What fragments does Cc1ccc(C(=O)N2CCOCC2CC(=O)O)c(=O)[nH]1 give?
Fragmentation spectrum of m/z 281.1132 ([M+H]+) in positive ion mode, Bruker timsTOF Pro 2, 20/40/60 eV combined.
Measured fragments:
ions = {136.040: (100, "C7H6NO2+"), 179.082: (19, "C9H11N2O2+"), 108.045: (12, "C6H6NO+"), 80.050: (8, "C5H6N+"), 154.050: (8, "C7H8NO3+"), 135.056: (4, "C7H7N2O+"), 86.061: (4, "C4H8NO+"), 146.081: (3, "C6H12NO3+")}
